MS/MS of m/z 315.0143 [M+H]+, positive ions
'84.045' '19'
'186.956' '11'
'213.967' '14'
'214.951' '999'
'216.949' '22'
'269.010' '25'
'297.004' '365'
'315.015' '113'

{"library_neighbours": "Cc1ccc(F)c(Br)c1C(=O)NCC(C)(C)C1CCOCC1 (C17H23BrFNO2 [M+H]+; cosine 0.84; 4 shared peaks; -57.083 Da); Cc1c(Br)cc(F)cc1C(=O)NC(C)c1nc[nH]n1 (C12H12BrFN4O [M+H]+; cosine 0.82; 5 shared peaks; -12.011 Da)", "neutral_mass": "314.0066", "formula": "C12H12BrFN2O2", "fragments": "297.004 C12H11BrFN2O+; 214.951 C8H5BrFO+", "rdbe": "7", "smiles": "Cc1c(Br)cc(F)cc1C(=O)NC1CCNC1=O", "instrument": "Bruker timsTOF Pro 2", "collision_energy": "20 eV", "ccs": "162.5"}
